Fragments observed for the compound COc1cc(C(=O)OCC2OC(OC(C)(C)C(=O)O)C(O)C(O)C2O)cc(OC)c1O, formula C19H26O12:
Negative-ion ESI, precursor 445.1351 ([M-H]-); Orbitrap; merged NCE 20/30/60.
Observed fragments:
moderate (5-30%) at m/z 103.0398 299.0756.
major (above 30% of base peak) at m/z 121.0292 153.0554 197.0450 239.0552 265.0916 445.1331.
